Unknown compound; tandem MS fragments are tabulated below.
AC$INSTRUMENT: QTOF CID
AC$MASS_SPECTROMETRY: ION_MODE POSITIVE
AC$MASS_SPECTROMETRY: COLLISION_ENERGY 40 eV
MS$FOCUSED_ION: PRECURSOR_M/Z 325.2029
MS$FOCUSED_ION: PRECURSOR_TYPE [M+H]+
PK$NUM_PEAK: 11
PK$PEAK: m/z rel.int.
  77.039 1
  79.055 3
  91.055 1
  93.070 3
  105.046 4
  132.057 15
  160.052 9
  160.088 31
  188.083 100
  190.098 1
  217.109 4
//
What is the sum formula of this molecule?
C19H24N4O
What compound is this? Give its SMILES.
CCn1ncc2cc(C(=O)N3CC4(CCC4)C3C3CC3)c(C)nc21
